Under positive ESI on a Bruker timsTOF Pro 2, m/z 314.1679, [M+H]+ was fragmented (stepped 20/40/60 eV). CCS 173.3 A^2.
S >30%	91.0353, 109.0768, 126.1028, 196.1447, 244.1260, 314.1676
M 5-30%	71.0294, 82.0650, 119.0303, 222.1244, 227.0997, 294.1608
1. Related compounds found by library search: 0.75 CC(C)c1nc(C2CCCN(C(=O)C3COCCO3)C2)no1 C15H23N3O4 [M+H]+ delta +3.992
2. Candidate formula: C15H21F2N3O2
3. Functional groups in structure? amide; piperidine
4. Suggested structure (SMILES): CC(C)c1nc(C2CCN(C(=O)C3CC3C(F)F)CC2)no1
